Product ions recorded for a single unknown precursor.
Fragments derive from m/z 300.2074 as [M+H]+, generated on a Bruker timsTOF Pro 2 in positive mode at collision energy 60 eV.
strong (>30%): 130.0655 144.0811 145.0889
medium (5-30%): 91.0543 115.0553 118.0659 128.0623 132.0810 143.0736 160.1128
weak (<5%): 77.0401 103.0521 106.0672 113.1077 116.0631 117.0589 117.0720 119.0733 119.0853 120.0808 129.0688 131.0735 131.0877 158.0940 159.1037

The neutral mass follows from [M+H]+ as 300.2074 - 1.0073 = 299.2001 Da.
10 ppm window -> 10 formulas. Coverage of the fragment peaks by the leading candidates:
C18H25N3O +1.2 ppm, 95%
C8H23F2N9O +2.5 ppm, 38%
C11H22FN9 +6.4 ppm, 52%
We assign C18H25N3O, which fits the MS/MS peaks best (+1.2 ppm; RDBE = 8).
Assigned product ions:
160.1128 C11H14N+, loss of C7H12N2O
145.0889 C10H11N+, loss of C8H15N2O
144.0811 C10H10N+, loss of C8H16N2O
143.0736 C10H9N+, loss of C8H17N2O
132.0810 C9H10N+, loss of C9H16N2O
130.0655 C9H8N+, loss of C9H18N2O
128.0623 C10H8+, loss of C8H18N3O
118.0659 C8H8N+, loss of C10H18N2O
91.0543 C7H7+, loss of C11H19N3O; benzyl/tropylium
Substructure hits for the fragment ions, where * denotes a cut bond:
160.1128 *CNc1cccc2c1CCCC2
145.0889 *Nc1cccc2c1CCCC2
144.0811 *Nc1cccc2c1CCCC2
Here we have N-{[3-(3-methylbutyl)-1,2,4-oxadiazol-5-yl]methyl}-5,6,7,8-tetrahydronaphthalen-1-amine, C18H25N3O, whose SMILES is CC(C)CCc1noc(CNc2cccc3c2CCCC3)n1.
